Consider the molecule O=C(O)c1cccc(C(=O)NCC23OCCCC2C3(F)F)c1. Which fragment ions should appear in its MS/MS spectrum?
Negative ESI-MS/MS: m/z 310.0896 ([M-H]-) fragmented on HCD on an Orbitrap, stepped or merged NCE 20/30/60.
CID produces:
strong (>30%): 41.9981 [CNO-] 120.0449 [C7H6NO-] 260.0924 [C14H14NO4-] 310.0897 [C15H14F2NO4-]
medium (5-30%): 160.0431 164.0348 [C8H6NO3-] 169.0653 196.0765 [C13H10NO-] 198.0554 [C12H8NO2-] 216.1028 [C13H14NO2-] 226.0872 [C14H12NO2-] 266.0857
